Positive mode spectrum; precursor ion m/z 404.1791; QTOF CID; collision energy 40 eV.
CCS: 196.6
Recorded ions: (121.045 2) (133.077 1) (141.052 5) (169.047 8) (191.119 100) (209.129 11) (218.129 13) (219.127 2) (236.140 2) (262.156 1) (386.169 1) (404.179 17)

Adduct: [M+H]+
Formula: C21H23F2N3O3
Smiles: CC1CN(c2ccnc(C(=O)NC3COc4c(F)cc(F)cc4C3)c2)CC(C)O1
